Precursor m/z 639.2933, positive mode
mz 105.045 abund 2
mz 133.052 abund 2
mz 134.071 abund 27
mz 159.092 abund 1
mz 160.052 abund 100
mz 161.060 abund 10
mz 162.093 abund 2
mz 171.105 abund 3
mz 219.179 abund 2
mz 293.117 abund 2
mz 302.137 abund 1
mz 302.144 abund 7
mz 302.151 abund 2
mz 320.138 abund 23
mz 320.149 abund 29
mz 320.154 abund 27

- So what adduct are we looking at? [2M+H]+
- Elemental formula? C18H17N5O
- What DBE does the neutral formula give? 13
- Structural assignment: CCn1ccc2cc(NC(=O)c3cnc4c(c3)ncn4C)ccc21
- Instrument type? Bruker timsTOF Pro 2
- Which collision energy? 60 eV
- Collision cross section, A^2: 260.1
